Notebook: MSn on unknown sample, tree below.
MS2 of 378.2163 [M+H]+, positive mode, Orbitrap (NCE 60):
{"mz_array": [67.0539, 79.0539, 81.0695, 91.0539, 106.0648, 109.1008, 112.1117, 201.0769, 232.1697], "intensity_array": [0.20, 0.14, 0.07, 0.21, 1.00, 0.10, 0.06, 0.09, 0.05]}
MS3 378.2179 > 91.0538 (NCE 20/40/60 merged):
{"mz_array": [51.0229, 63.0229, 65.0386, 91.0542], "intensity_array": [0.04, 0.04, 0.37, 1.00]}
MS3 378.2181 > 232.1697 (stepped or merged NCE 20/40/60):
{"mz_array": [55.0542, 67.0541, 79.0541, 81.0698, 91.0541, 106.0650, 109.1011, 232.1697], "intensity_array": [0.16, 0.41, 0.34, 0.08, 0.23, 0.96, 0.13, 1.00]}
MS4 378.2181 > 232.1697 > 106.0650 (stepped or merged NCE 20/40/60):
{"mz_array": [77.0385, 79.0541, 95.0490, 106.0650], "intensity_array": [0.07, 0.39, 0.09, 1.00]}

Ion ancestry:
C23H28N3O2+ -(C16H21N3O2)-> C7H7+
C23H28N3O2+ -(C8H6N2O)-> C15H22NO+ -(C8H14O)-> C7H8N+
- Formula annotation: C23H27N3O2
- Suggested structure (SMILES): O=C(NC1CCCCCC1CO)C(c1ccccc1)n1cnc2ccccc21
